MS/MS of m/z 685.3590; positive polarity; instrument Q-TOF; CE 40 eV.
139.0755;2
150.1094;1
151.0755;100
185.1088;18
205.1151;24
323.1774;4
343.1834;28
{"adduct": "[2M+H]+", "formula": "C17H24F2N2O3", "name": "1-[(4,4-difluorocyclohexyl)methyl]-3-[(3,4-dimethoxyphenyl)methyl]urea", "smiles": "COc1ccc(CNC(=O)NCC2CCC(F)(F)CC2)cc1OC"}
